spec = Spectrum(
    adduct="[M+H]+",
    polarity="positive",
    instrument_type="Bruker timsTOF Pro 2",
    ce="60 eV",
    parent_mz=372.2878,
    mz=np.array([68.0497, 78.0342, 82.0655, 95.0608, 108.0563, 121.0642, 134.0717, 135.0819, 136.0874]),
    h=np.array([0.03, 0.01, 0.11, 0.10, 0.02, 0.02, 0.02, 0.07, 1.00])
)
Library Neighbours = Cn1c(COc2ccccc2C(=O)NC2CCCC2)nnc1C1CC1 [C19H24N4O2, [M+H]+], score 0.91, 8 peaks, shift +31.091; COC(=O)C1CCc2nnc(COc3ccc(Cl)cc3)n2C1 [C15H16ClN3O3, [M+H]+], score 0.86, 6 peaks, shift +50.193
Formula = C20H33N7
Groups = tertiary amine, piperidine, pyrazole
Smiles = C(C)N1CCCC(CN(C)Cc2nnc(C3CC3)n2C)C1c1cnn(C)c1
